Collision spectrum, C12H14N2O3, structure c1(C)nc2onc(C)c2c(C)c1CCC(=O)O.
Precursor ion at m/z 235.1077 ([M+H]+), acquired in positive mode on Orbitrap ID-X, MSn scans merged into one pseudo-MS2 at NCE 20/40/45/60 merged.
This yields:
mz: 120.0807 148.0756 148.0994 161.0709 175.0867 176.0945 208.0969 235.1078
RelativeIntensity: 0.17 0.16 0.08 0.36 0.33 0.12 0.09 1.00
ann: - - [C9H12N2+] [C9H9N2O+] [C10H11N2O+] [C10H12N2O+] - [C12H15N2O3+]
